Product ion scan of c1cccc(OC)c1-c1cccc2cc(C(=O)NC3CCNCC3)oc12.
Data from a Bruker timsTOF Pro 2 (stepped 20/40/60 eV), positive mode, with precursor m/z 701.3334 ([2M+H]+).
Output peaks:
84.081|0.24 [C5H10N+]
251.070|0.05 [C16H11O3+]
351.171|1.00 [C21H23N2O3+]
